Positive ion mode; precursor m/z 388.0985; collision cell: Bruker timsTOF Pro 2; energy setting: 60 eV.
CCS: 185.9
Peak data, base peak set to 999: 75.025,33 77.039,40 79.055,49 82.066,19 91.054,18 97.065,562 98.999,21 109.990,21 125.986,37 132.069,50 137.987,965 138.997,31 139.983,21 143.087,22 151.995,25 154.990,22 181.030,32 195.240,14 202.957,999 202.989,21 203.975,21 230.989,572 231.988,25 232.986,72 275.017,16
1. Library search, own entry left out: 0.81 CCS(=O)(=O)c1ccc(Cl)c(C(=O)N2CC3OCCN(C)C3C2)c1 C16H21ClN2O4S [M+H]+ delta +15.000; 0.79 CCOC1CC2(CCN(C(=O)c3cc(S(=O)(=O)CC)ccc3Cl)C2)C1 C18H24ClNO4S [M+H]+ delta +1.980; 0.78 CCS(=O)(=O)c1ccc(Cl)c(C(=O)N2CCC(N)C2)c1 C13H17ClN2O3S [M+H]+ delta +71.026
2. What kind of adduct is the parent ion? [M+H]+
3. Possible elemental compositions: C17H22ClNO5S (+1.3 ppm), C24H10FN5 (-2.1 ppm), C12H23Cl2F4N3S (-3.5 ppm), C21H19F2NS2 (-3.8 ppm); 153 CHNOPSFCl formulas within 10 ppm
4. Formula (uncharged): C17H22ClNO5S
5. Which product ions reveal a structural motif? 77.039 = phenyl
6. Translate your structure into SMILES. CCS(=O)(=O)c1ccc(Cl)c(C(=O)N2CCOC3(CCCOC3)C2)c1
